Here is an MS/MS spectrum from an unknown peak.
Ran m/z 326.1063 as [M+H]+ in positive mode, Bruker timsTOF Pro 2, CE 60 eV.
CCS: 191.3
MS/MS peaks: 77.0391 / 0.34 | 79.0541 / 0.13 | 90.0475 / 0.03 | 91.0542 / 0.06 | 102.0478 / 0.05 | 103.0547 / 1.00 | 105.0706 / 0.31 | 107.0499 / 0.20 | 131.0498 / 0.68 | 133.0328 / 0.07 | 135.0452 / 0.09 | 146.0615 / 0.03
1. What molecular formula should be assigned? C15H19NO5S
2. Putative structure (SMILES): O=C(CCc1ccc(C(=O)O)cc1)NCC1CCS(=O)(=O)C1
